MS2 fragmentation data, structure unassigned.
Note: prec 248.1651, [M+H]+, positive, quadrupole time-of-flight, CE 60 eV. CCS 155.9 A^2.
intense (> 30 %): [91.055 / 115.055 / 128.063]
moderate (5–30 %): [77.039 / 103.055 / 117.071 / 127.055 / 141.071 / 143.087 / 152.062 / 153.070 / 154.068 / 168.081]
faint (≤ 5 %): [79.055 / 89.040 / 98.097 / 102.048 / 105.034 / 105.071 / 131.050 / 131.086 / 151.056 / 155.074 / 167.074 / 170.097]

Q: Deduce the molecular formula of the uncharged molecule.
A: C15H21NO2
Q: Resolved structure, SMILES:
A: CCCN1CCC(c2ccccc2C(=O)O)CC1
